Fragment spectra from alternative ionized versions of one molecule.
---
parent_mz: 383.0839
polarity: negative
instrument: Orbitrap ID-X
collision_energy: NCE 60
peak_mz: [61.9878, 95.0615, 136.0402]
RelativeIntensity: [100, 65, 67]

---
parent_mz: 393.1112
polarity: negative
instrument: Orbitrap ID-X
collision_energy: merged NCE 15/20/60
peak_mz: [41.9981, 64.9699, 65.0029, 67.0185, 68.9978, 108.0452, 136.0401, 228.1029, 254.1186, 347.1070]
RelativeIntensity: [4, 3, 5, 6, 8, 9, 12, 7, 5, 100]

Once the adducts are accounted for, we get 348.1145 from 383.0839 as [M+Cl]-, 348.1130 from 393.1112 as [M+HCOO]-.
formula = C17H20N2O4S
fragments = from the [M+Cl]- precursor, 136.0402 C7H6NO2-
smiles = c1(C2CCN(C(=O)c3coc(S(=O)(=O)NC)c3)C2)ccccc1C
name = N-methyl-4-[3-(2-methylphenyl)pyrrolidine-1-carbonyl]furan-2-sulfonamide
